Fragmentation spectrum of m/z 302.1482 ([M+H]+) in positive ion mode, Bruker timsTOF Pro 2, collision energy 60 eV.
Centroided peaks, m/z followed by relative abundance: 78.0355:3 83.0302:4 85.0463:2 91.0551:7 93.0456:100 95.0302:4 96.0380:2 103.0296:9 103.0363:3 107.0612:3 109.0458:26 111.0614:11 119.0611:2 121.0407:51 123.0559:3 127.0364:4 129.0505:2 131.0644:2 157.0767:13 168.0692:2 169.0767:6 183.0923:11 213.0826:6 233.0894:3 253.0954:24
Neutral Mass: 301.1402
Precursor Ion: C14H19F3N3O+
Formula: C14H18F3N3O
Groups: amide, aniline nitrogen, pyridine, trifluoromethyl
Smiles: CNC(=O)c1cccnc1NC1CCC(C(F)(F)F)CC1
Name: N-methyl-2-{[4-(trifluoromethyl)cyclohexyl]amino}pyridine-3-carboxamide
